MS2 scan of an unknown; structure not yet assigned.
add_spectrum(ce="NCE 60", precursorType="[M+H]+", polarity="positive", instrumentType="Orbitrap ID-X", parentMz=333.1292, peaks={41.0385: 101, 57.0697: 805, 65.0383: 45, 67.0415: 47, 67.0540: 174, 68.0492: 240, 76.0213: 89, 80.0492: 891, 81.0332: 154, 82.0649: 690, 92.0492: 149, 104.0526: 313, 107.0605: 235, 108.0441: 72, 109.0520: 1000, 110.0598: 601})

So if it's [M+H]+, the molecule itself is 333.1292 - 1.0073 = 332.1219 Da.
Q: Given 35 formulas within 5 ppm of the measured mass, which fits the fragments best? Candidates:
C14H24N2O3S2 -2.7 ppm, 100%
C12H18F2N6OS -3.5 ppm, 100%
C14H21FN2O4S +4.0 ppm, 100%
Candidate C14H24N2O3S2 preferred (-2.7 ppm, RDBE 4); candidates such as C12H18F2N6OS achieve the same coverage only with more heteroatom kinds.
Annotated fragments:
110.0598 C6H8NO+, loss of C8H17NO2S2
109.0520 C6H7NO+, loss of C8H18NO2S2
104.0526 C4H10NS+, loss of C10H15NO3S
82.0649 C5H8N+, loss of C9H17NO3S2
80.0492 C5H6N+, loss of C9H19NO3S2
68.0492 C4H6N+, loss of C10H19NO3S2
57.0697 C4H9+, loss of C10H16N2O3S2; butyl cation
Substructures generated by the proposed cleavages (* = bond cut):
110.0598 *NCC(*)c1ccoc1
109.0520 *NCC(*)c1ccoc1
104.0526 *N1CCSCC1
57.0697 *CC(C)C
It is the C14H24N2O3S2 compound drawn as CC(C)CS(=O)(=O)NCC(c1ccoc1)N1CCSCC1.
